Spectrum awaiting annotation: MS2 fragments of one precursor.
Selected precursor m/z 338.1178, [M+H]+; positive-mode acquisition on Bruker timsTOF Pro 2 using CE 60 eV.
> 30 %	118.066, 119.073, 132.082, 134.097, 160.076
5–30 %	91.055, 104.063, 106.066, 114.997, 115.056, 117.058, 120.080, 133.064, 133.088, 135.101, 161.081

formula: C15H19N3O4S
smiles: c1cc(CCC(=O)O)cc(N(C)S(=O)(=O)c2ccnn2CC)c1
